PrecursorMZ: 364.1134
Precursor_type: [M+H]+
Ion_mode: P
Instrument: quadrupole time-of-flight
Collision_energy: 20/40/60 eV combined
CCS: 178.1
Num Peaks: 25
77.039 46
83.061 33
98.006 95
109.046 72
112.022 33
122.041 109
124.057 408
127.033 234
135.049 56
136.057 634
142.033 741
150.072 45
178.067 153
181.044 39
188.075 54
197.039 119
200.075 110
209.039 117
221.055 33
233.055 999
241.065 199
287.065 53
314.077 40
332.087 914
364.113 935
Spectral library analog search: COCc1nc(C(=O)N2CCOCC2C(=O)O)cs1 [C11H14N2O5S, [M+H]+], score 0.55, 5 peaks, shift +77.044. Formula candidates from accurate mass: C17H15F6NO (+0.9 ppm), C17H18FN3O3S (+2.3 ppm), C12H24F2NO5PS (-5.4 ppm), C15H22ClNO7 (-6.5 ppm), C14H20Cl2FN5O (+8.9 ppm); 105 CHNOPSFCl formulas within 10 ppm. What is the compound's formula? C17H18FN3O3S. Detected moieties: amide; lactam; methoxy; benzene ring; thiazole; aryl fluoride. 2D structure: COCc1nc(CNC(=O)C2CC(=O)N(c3ccccc3F)C2)cs1. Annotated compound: 1-(2-fluorophenyl)-N-{[2-(methoxymethyl)-1,3-thiazol-4-yl]methyl}-5-oxopyrrolidine-3-carboxamide.
